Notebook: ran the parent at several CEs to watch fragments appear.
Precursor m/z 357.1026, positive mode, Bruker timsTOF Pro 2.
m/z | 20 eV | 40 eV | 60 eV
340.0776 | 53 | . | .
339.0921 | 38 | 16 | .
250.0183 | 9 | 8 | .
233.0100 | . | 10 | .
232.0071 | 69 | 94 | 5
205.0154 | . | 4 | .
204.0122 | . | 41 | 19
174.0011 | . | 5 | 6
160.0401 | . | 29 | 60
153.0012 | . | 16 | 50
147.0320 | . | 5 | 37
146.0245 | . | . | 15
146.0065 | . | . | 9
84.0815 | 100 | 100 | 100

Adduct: [M+H]+
Fragments: 340.0776 C17H14N3O3S+; 339.0921 C17H15N4O2S+; 204.0122 C10H6NO2S+; 84.0815 C5H10N+
Formula: C17H16N4O3S
Smiles: NC1(c2noc(-c3csc(-c4ccc5c(c4)OCO5)n3)n2)CCCC1
